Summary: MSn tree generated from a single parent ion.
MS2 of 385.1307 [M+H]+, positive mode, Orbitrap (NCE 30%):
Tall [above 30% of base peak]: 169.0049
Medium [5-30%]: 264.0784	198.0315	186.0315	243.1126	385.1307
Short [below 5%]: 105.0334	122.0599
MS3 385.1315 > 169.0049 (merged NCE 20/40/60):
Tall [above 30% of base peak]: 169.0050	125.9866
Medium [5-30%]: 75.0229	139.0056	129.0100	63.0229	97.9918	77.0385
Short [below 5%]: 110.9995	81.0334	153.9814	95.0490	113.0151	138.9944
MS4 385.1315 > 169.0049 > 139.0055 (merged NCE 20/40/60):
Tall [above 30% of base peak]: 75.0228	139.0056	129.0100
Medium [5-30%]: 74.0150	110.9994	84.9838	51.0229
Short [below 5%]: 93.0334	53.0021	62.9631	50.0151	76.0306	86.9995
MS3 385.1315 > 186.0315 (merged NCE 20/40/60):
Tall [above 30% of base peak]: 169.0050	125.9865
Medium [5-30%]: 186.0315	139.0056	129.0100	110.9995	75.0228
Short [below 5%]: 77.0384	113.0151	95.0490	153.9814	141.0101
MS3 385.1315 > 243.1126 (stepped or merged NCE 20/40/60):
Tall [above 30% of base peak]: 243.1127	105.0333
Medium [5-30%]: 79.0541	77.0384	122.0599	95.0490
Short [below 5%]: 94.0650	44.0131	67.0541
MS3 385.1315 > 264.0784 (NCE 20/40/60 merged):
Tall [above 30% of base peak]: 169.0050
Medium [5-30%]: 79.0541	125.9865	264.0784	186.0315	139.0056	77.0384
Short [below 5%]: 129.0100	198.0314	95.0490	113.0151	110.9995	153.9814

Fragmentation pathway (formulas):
C21H22ClN2O3+ -(C13H16N2O)-> C8H6ClO2+
C21H22ClN2O3+ -(C13H13NO)-> C8H9ClNO2+
C21H22ClN2O3+ -(C7H7ClO)-> C14H15N2O2+
C21H22ClN2O3+ -(C7H7NO)-> C14H15ClNO2+
formula: C21H21ClN2O3
smiles: COc1cc(Cl)ccc1C(=O)N1CC2CC(NC(=O)c3ccccc3)C1C2
